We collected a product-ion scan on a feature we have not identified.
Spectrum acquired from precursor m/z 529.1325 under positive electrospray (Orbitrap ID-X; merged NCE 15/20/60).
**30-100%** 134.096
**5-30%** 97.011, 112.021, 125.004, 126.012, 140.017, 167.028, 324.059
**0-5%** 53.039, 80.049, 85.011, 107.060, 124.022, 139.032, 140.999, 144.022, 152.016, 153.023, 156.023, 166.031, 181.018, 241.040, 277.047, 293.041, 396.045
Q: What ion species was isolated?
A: [M]+
Q: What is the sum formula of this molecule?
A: C23H25N6O5S2+
Q: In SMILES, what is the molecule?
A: CON=C(C(=O)NC1C(=O)N2C(C(=O)O)=C(C[n+]3cccc4c3CCCC4)CSC12)c1csc(N)n1
Q: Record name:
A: Cefquinome
